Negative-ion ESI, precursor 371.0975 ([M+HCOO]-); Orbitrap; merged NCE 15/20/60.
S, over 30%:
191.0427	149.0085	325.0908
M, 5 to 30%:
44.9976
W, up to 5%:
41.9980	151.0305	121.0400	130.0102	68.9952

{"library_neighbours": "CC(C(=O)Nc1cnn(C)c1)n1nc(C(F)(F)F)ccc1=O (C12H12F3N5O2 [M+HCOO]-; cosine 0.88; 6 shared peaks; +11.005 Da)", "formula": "C14H13F3N4O2", "fragments": "325.0908 C14H12F3N4O2-; 41.9980 CNO-", "diagnostic_ions": "41.9980 = cyanate", "smiles": "CC(C(=O)NCc1ccncc1)n1nc(C(F)(F)F)ccc1=O"}
